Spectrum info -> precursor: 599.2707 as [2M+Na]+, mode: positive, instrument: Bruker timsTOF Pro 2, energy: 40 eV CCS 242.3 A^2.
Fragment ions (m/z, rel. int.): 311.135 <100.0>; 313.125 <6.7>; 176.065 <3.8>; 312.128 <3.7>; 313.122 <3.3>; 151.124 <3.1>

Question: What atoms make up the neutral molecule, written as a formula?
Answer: C15H20N4S
Question: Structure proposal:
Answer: CC1CC(CN)CN1c1nnc(Cc2ccccc2)s1
